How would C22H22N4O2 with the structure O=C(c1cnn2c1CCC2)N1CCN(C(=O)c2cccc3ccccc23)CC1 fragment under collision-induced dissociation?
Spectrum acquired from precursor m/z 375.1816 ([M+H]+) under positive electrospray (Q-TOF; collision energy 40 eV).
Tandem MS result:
127.0547 354 C10H7+
135.0557 999 C7H7N2O+
155.0499 838 C11H7O+
Collision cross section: 195.8
